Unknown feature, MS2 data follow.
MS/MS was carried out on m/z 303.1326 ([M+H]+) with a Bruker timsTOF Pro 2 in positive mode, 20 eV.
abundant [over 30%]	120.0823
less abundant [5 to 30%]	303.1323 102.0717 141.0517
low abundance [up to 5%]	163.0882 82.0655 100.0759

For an [M+H]+ ion, the uncharged species has mass 303.1326 - 1.0073 = 302.1253 Da.
Taking C14H17F3N2O2 from the 41 candidates at 10 ppm (+3.7 ppm error, RDBE 6).
Explaining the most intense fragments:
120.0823 C5H11FNO+, loss of C9H7F2NO
102.0717 C5H9FN+, loss of C9H9F2NO2
Output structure CC(NC(=O)N1CC(F)CC1CO)c1ccc(F)cc1F, formula C14H17F3N2O2.
